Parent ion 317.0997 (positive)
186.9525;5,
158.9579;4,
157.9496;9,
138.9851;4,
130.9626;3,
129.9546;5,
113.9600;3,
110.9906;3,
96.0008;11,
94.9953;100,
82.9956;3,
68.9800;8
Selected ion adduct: [M+H]+. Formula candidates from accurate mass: C11H21ClO8 (-0.2 ppm), C12H20Cl2F2N2O (+1.1 ppm), C9H17FN2O9 (+1.9 ppm), C13H20N2O3S2 (+2.8 ppm), C14H8N10 (-2.9 ppm); 63 CHNOPSFCl formulas within 10 ppm. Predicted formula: C13H20N2O3S2. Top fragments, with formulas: 186.9525 C6H3O3S2+; 158.9579 C5H3O2S2+; 157.9496 C5H2O2S2+; 130.9626 C4H3OS2+; 129.9546 C4H2OS2+; 113.9600 C4H2S2+; 94.9953 C5H3S+. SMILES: Cc1sc(C(=O)N(CC(C)C)C2CC2)cc1S(N)(=O)=O. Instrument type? Bruker timsTOF Pro 2. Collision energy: 60 eV. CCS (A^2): 172.4.
